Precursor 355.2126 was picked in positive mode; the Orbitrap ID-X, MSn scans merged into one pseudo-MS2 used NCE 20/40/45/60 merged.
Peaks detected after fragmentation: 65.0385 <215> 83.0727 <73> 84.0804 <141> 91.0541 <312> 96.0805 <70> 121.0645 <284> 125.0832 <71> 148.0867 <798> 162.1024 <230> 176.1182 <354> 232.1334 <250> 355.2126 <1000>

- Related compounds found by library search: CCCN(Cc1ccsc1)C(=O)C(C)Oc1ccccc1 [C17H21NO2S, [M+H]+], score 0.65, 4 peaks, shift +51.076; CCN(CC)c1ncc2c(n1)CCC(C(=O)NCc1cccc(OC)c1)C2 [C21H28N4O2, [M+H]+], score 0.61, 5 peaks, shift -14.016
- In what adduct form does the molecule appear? [M+H]+
- Determine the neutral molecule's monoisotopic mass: 354.2056
- Composition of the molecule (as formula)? C20H26N4O2
- Interpreted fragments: 232.1334 C14H18NO2+, 176.1182 C10H14N3+, 162.1024 C9H12N3+, 148.0867 C8H10N3+, 121.0645 C8H9O+, 91.0541 C7H7+, 84.0804 C5H10N+, 65.0385 C5H5+
- Degree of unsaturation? 10
- Resolved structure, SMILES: Cc1cnc(N(C)C2CCCN(C(=O)COc3ccccc3C)C2)nc1
